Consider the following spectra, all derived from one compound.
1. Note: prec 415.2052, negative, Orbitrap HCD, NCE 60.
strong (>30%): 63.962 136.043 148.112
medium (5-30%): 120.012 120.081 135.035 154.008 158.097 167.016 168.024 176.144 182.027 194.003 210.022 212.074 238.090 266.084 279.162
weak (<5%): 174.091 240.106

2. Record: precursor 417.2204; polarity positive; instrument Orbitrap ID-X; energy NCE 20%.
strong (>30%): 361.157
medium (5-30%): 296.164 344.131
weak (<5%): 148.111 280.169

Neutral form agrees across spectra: 416.2125 from 415.2052 as [M-H]-; 416.2131 from 417.2204 as [M+H]+.
Question: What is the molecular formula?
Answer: C23H32N2O3S
Question: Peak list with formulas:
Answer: from the [M+H]+ precursor, 361.157 C19H25N2O3S+, 344.131 C19H22NO3S+, 280.169 C19H22NO+
Question: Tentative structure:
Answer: CCc1cccc(CC)c1NC(=O)CCc1ccc(S(=O)(=O)NC(C)(C)C)cc1
